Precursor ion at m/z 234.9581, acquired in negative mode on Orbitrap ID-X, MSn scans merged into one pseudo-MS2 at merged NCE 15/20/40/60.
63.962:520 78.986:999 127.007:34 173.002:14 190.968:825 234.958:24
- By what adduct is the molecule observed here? [M-H]-
- Chemical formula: C6H5ClN2O4S
- Mass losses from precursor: CO2 (carbon dioxide) to 190.968
- Structure, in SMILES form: CS(=O)(=O)c1ncc(Cl)c(C(=O)O)n1
